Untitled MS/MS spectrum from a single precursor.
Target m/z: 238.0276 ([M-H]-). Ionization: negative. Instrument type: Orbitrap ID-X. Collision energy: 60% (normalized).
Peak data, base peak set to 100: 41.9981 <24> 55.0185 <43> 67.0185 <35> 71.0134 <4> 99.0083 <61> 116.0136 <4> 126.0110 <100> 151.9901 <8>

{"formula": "C11H10ClNO3", "groups": "carboxylic acid; lactam; benzene ring; aryl chloride", "smiles": "O=C(O)C1CC(=O)N(c2ccc(Cl)cc2)C1"}
